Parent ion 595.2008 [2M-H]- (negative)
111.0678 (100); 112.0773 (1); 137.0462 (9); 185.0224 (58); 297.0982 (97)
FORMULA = C13H13F3N4O
FRAGMENTS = 185.0224 C9H4F3O-, 137.0462 C5H5N4O-, 111.0678 C4H7N4-
SMILES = Cc1nc(CNC(=O)Cc2cccc(C(F)(F)F)c2)n[nH]1
INSTRUMENT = Bruker timsTOF Pro 2
COLLISION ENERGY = 40 eV
CCS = 223.7
